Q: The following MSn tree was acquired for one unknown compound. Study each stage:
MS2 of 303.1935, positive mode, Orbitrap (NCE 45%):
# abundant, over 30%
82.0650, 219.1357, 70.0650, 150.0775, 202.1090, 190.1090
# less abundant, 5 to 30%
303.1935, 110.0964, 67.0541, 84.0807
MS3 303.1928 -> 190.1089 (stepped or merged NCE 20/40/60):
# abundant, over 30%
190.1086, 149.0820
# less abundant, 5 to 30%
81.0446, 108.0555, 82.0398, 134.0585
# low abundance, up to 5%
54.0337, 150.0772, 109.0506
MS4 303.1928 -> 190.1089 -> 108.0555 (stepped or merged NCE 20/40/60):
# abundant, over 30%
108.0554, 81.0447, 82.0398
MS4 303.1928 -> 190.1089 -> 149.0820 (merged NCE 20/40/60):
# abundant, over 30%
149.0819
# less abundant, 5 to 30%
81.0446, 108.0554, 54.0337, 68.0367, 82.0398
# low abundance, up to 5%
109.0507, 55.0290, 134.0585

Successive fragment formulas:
C15H23N6O+ -(C6H11NO)-> C9H12N5+ -(C2H3N)-> C7H9N4+
- PRECURSOR_TYPE: [M+H]+
- Provide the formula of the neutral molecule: C15H22N6O
- In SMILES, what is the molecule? Cc1nnc2c(NC3CCN(C4CCOCC4)C3)nccn12
